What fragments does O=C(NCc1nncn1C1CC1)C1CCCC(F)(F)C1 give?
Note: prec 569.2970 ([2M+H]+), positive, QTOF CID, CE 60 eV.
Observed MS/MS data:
(285.1527, 23.5)  (265.1458, 2.2)  (139.0988, 100.0)  (122.0753, 3.3)  (110.0720, 16.9)  (99.0605, 14.6)  (77.0405, 3.2)
CCS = 223.4
